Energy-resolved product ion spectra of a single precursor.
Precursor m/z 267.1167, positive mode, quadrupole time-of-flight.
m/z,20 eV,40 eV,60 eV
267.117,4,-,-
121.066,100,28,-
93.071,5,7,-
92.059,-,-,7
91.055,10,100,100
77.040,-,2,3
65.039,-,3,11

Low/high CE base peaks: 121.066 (C8H9O+) / 91.055 (C7H7+).
Adduct: [M+H]+
Fragments: 121.066 C8H9O+; 91.055 C7H7+; 65.039 C5H5+
Formula: C13H18N2O2S
Smiles: COc1ccccc1CN(C)C(=O)C1CSCN1
